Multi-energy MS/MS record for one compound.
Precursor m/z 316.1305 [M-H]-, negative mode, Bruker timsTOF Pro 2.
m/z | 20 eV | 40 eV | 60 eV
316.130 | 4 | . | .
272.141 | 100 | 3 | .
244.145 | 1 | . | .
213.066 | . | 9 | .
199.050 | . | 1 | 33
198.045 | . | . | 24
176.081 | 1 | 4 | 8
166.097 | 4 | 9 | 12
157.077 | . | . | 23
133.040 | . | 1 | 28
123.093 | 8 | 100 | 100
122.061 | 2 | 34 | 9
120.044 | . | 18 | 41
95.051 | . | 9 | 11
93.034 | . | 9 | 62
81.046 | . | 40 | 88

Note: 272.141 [C15H18N3O2-] is the top peak at low CE, replaced by 123.093 [C7H11N2-] once the energy is high.
{"formula": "C16H19N3O4", "smiles": "CCCn1ncc(C(=O)N2CCc3occc3C2C(=O)O)c1C"}
